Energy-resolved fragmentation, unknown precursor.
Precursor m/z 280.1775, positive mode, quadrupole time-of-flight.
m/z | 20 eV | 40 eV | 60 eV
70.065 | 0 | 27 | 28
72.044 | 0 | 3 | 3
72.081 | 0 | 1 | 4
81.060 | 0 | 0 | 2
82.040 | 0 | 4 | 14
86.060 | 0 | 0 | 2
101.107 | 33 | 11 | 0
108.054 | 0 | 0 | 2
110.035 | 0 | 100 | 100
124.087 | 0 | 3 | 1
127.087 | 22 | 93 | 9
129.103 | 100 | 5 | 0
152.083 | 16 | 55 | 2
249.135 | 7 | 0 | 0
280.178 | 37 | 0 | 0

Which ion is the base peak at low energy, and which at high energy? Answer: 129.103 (C6H13N2O+) and 110.035 (C4H4N3O+), respectively.
What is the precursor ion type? [M+H]+
Determine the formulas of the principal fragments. 152.083 C7H10N3O+, 129.103 C6H13N2O+, 127.087 C6H11N2O+, 110.035 C4H4N3O+, 101.107 C5H13N2+, 82.040 C3H4N3+, 70.065 C4H8N+
Write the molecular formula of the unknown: C13H21N5O2
2D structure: O=C1CN(C(=O)Nc2cnn(CCC)c2)CCCN1C
